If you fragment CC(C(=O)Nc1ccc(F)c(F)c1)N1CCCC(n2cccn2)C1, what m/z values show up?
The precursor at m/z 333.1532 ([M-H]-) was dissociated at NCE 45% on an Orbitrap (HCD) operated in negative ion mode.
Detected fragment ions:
Faint (up to 5%): 333.1528 [C17H19F2N4O-]
Moderate (5 to 30%): 128.0312 [C6H4F2N-] 182.0417 265.1153 [C14H15F2N2O-]
Intense (over 30%): 67.0297 [C3H3N2-]
